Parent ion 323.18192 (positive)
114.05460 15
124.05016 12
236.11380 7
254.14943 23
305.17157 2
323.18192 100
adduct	[M+H]+
formula	C14H22N6O3
smiles	O=C(CCn1cncn1)N1CCN(C(=O)N2CCOCC2)CC1
name	4-({4-[3-(1H-1,2,4-triazol-1-yl)propanoyl]-1-piperazinyl}carbonyl)morpholine
instrument	Orbitrap ID-X
collision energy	NCE 15%
